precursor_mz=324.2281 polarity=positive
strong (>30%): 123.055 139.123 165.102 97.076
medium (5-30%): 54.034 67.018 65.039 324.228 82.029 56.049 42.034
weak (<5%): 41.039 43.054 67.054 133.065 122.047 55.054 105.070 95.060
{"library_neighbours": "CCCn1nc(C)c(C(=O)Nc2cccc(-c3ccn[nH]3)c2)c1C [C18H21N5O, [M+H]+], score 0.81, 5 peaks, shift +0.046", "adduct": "[M+H]+", "candidate_formulas": "C17H29N3O3 (-0.2 ppm), C10H29N9OS (-2.3 ppm), C12H30ClN7O (+2.4 ppm), C11H30N7O2P (+3.0 ppm), C14H30FN3O4 (-3.7 ppm); 7 CHNOPSFCl formulas within 5 ppm", "formula": "C17H29N3O3", "fragments": "165.102 C9H13N2O+; 139.123 C8H15N2+; 123.055 C6H7N2O+; 97.076 C5H9N2+; 65.039 C5H5+", "smiles": "CCCn1nc(C)c(C(=O)NCC(CC)(CC)C(=O)OC)c1C", "instrument": "Orbitrap ID-X, MSn scans merged into one pseudo-MS2", "collision_energy": "stepped or merged NCE 20/40/45/60"}
